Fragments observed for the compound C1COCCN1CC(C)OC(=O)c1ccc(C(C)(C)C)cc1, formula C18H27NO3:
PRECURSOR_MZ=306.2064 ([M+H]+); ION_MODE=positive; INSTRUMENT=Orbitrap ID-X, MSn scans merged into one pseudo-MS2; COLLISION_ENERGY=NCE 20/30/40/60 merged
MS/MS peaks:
128.1069,100;161.0961,27;306.2061,24;219.1380,22;56.0494,9;41.0386,7;84.0807,7
